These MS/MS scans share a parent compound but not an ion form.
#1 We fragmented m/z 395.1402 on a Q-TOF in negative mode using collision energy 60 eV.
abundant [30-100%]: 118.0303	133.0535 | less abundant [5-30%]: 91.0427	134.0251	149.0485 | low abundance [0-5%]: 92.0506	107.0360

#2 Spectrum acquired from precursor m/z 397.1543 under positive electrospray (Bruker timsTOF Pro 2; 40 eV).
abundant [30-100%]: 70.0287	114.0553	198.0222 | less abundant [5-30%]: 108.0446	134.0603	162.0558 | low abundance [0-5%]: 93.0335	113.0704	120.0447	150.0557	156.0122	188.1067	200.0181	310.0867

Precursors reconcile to 396.1475 from 395.1402 as [M-H]-; 396.1470 from 397.1543 as [M+H]+.
Question: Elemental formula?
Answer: C17H24N4O5S
Question: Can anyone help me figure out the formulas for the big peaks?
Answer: from the [M+H]+ precursor, 198.0222 C8H8NO3S+, 134.0603 C8H8NO+, 114.0553 C5H8NO2+, 108.0446 C6H6NO+, 70.0287 C3H4NO+
Question: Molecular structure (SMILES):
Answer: C1CN(C(=O)N2CCOCC2)CCN1S(=O)(=O)c1ccc(NC(C)=O)cc1
